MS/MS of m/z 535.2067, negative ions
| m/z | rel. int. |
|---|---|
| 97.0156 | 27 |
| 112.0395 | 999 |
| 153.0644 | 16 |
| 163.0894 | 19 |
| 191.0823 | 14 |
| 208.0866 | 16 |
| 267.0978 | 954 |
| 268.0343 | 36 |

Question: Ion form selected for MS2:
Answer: [2M-H]-
Question: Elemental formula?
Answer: C12H16N2O5
Question: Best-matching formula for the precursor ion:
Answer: C24H31N4O10-
Question: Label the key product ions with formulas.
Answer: 267.0978 C12H15N2O5-; 112.0395 C5H6NO2-
Question: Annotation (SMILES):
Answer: COCc1cc(C(=O)N2CCCCC2C(=O)O)no1
Question: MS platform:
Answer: Bruker timsTOF Pro 2
Question: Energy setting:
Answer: 20/40/60 eV combined
Question: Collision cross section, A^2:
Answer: 220.8
